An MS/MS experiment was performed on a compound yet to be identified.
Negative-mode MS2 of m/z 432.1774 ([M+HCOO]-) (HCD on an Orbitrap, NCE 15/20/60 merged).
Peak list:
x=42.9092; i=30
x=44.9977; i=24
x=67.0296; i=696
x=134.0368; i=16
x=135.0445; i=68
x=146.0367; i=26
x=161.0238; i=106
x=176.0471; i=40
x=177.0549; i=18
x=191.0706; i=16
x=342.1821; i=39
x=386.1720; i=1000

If [M+HCOO]- is correct, the neutral compound is 432.1774 - 44.9982 = 387.1792 Da.
With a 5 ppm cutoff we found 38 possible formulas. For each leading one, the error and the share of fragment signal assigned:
C20H25N3O5 -0.6 ppm, 99%
C16H21F4N7 -0.7 ppm, 99%
C21H29N3S2 -2.8 ppm, 99%
C21H21N7O -4.0 ppm, 99%
While C20H25N3O5 and C16H21F4N7 explain an equal share of the peaks, the assignment goes to C20H25N3O5 (-0.6 ppm, RDBE 10).
Sub-formulas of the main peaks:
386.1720 C20H24N3O5-, loss of formic acid from the adduct (CH2O2)
342.1821 C19H24N3O3-, loss of C2H2O4
176.0471 C8H6N3O2-, loss of C13H20O5
135.0445 C8H7O2-, loss of C13H19N3O5
67.0296 C3H3N2-, loss of C18H23NO7
Substructure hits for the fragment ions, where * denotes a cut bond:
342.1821 *c1cnn(C2CCN(C(=O)CCc3cccc(OC)c3OC)CC2)c1
135.0445 *c1cccc(OC)c1OC
67.0296 *c1cnn(*)c1
This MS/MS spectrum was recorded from COc1cccc(CCC(=O)N2CCC(n3cc(C(=O)O)cn3)CC2)c1OC, which has the formula C20H25N3O5.
